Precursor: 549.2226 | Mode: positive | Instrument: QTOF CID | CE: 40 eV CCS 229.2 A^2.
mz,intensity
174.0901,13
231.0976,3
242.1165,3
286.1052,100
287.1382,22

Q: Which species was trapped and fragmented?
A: [2M+Na]+
Q: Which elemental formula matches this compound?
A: C14H17NO4
Q: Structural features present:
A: carboxylic acid, amide, benzene ring
Q: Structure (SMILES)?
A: N(Cc1ccccc1OCC)C(=O)C1(C(=O)O)CC1
